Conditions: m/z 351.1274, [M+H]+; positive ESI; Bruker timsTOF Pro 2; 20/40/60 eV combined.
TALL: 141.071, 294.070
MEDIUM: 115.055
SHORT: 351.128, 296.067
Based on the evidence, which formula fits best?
C21H19ClN2O
Annotation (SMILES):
c1ccc2c(CNc3ccc(C(=O)NC4CC4)c(Cl)c3)cccc2c1
